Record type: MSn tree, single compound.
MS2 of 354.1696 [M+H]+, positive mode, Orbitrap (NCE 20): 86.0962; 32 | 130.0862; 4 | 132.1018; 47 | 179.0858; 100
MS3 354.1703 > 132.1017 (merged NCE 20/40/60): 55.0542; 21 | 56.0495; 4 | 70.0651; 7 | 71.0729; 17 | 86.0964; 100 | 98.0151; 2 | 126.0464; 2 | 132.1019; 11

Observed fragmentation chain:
C21H24NO4+ -(C15H10O2)-> C6H14NO2+
Formula: C21H23NO4
Class: Fluorenes
Smiles: CC(C)C(C(=O)O)N(C)C(=O)OCC1c2ccccc2-c2ccccc21
Name: Fmoc-N-Me-Val-OH
